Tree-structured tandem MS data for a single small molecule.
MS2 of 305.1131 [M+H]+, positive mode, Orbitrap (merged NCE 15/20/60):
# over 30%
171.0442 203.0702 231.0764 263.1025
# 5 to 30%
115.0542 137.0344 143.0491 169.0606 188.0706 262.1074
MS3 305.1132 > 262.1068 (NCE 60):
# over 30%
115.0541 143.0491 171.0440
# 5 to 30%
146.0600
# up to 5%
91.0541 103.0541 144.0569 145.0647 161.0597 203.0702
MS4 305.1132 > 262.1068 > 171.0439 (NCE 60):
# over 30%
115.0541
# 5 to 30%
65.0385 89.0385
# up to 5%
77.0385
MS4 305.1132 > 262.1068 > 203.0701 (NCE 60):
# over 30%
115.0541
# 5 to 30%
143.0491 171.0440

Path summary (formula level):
C15H17N2O5+ -(CHNO)-> C14H16NO4+ -(C3H9NO2)-> C11H7O2+
C15H17N2O5+ -(CHNO)-> C14H16NO4+ -(C2H5NO)-> C12H11O3+
{"formula": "C15H16N2O5", "name": "(Chimeric precursor selection)", "smiles": "COC(=O)C1C2c3ccccc3OC1(C)NC(=O)N2C(C)=O"}
